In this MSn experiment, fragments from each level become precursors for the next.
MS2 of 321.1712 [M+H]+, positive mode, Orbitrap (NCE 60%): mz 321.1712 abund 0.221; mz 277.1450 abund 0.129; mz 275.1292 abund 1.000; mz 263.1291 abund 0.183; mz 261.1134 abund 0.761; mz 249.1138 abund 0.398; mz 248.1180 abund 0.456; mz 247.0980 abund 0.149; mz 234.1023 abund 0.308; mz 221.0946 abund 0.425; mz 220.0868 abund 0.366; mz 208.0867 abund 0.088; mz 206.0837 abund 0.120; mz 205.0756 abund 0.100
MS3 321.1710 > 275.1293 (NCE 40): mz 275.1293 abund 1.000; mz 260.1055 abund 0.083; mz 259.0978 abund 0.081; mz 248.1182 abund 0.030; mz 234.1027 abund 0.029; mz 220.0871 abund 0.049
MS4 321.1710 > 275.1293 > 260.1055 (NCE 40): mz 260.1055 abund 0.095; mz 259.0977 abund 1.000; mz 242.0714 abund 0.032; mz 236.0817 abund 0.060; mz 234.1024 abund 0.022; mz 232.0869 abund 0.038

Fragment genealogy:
C19H21N4O+ -(C2H6O)-> C17H15N4+ -(CH3)-> C16H12N4+
Composition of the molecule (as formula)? C19H20N4O
Name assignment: N-methyl-5-[3-(morpholin-4-yl)isoquinolin-1-yl]pyridin-2-amine
Elucidated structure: CNc1ccc(-c2nc(N3CCOCC3)cc3ccccc23)cn1
